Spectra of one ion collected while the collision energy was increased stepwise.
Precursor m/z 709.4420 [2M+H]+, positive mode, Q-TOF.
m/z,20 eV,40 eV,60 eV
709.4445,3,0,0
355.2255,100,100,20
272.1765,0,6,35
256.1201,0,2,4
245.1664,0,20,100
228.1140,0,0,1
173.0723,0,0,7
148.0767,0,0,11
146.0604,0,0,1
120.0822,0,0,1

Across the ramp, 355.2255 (C19H27N6O+) is the base peak at the low end and 245.1664 (C15H21N2O+) at the high end.
Q: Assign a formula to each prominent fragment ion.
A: 355.2255 C19H27N6O+; 245.1664 C15H21N2O+; 148.0767 C9H10NO+
Q: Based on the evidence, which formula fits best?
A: C19H26N6O
Q: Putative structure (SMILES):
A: C1CCN(C(=O)c2ccc(NCc3nnnn3C3CC3)c(C)c2)CC1C
